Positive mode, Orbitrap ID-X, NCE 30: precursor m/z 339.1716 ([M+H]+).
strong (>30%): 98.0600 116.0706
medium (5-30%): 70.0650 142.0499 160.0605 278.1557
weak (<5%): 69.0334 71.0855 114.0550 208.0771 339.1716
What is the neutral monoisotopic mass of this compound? 338.1642. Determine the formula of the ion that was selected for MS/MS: C17H24FN2O4+. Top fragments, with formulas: 116.0706 C5H10NO2+; 98.0600 C5H8NO+; 70.0650 C4H8N+. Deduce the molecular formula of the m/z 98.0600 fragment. C5H8NO+. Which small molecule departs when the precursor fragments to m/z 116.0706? C12H14FNO2. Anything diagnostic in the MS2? 70.0650 = pyrrolinium (proline/pyrrolidine immonium). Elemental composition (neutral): C17H23FN2O4. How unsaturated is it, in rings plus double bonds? 7. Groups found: carboxylic acid; urea; benzene ring; pyrrolidine; aryl fluoride. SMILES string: CC(C)CCOc1ccc(NC(=O)N2CCC(C(=O)O)C2)cc1F.
